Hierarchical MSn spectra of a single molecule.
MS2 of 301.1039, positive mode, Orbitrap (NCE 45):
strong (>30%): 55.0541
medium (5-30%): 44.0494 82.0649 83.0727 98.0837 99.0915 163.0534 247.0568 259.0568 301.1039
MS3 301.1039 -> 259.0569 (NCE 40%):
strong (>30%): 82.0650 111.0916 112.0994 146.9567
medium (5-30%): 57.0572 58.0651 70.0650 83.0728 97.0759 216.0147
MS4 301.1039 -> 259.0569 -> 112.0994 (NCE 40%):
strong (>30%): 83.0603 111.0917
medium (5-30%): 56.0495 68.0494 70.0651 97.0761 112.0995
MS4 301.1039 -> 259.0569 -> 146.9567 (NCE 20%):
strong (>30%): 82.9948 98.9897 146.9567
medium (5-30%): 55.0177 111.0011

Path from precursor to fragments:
C13H21N2O2S2+ -(C3H6)-> C10H15N2O2S2+ -(C4H3O2S2)-> C6H12N2+
C13H21N2O2S2+ -(C3H6)-> C10H15N2O2S2+ -(C6H12N2)-> C4H3O2S2+
Which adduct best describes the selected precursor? [M+H]+
Which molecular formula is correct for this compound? C13H20N2O2S2
Structure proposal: O=S(=O)(c1cccs1)N1CCCN(C2CCC2)CC1
